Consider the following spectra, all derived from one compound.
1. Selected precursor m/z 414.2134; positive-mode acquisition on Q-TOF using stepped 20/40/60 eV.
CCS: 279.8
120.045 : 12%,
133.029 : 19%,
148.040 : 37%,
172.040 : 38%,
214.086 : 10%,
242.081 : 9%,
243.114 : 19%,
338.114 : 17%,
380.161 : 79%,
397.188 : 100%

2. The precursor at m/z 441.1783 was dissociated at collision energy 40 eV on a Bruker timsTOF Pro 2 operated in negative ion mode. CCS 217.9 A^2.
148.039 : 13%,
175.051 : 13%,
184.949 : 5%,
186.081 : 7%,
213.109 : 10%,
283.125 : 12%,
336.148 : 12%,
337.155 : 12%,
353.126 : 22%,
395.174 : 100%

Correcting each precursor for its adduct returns 396.1796 from 414.2134 as [M+NH4]+, 396.1801 from 441.1783 as [M+HCOO]-.
formula: C21H24N4O4
fragments: from the [M+HCOO]- precursor, 395.174 C21H23N4O4-, 353.126 C18H17N4O4-, 337.155 C20H21N2O3-, 175.051 C9H7N2O2-, 148.039 C8H6NO2-
smiles: CC(C)c1cc(C(=O)N2CC3CN(C(=O)c4cccc(C(N)=O)c4)CC3C2)on1
name: 3-[(3aR,6aS)-5-[3-(propan-2-yl)-1,2-oxazole-5-carbonyl]-octahydropyrrolo[3,4-c]pyrrole-2-carbonyl]benzamide
